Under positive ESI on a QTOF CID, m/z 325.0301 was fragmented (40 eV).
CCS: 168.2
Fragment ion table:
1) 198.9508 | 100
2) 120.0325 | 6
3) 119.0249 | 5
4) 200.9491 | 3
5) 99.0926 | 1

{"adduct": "[M+H]+", "neutral_mass": "324.0222", "precursor_ion": "C12H14BrN4O2+", "fragments": "198.9508 C6H4BrN2O+; 120.0325 C6H4N2O+; 119.0249 C6H3N2O+", "formula": "C12H13BrN4O2", "rdbe": "8", "groups": "amide; nitrile; pyridine; aryl bromide", "smiles": "C(C)(CC#N)N(C)C(=O)C(=O)Nc1cncc(Br)c1"}
